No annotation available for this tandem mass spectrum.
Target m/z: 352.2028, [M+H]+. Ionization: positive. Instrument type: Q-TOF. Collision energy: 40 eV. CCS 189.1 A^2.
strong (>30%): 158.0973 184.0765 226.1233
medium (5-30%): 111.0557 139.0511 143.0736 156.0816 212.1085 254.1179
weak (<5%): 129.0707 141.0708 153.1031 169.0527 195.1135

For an [M+H]+ ion, the uncharged species has mass 352.2028 - 1.0073 = 351.1955 Da.
Against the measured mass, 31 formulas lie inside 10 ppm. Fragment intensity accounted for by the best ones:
C21H25N3O2 +2.4 ppm, 100%
C11H23F2N9O2 +3.5 ppm, 76%
C14H22FN9O +6.8 ppm, 95%
Assigning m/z 139.0511 as C6H7N2O2+ works for C21H25N3O2; the same peak has no subformula in C14H22FN9O.
Formula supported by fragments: C21H25N3O2, +2.4 ppm, RDBE 11.
What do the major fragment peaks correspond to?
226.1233 C15H16NO+, loss of C6H10N2O
184.0765 C12H10NO+, loss of C9H16N2O
158.0973 C11H12N+, loss of C10H14N2O2
143.0736 C10H9N+, loss of C11H17N2O2
139.0511 C6H7N2O2+, loss of C15H19N
The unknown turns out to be 4-(3-tert-butyl-1,2,4-oxadiazol-5-yl)-N-methyl-N-(naphthalen-1-yl)butanamide; its formula is C21H25N3O2 and its SMILES is CN(C(=O)CCCc1nc(C(C)(C)C)no1)c1cccc2ccccc12.
